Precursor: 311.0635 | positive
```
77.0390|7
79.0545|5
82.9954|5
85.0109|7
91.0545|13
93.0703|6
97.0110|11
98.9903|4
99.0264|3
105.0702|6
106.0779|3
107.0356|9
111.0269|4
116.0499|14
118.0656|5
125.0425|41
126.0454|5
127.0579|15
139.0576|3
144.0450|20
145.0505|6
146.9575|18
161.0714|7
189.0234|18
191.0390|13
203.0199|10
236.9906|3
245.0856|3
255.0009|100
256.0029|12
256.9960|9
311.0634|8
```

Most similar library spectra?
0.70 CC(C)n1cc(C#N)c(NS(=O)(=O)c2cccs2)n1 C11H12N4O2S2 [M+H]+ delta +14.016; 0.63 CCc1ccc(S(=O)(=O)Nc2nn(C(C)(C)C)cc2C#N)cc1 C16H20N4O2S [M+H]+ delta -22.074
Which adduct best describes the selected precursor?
[M+H]+
Formulas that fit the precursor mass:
C12H14N4O2S2 (+1.3 ppm), C11H19ClN2O2S2 (-4.6 ppm), C6H17Cl2FN6OS (+5.4 ppm), C7H14F3N2O6P (+6.7 ppm); 79 CHNOPSFCl formulas within 10 ppm
From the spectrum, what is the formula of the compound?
C12H14N4O2S2
Proposed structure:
CC(C)(C)c1ccc(S(=O)(=O)Nc2[nH]ncc2C#N)s1
Which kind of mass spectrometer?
Bruker timsTOF Pro 2
CE:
stepped 20/40/60 eV
CCS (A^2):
177.4
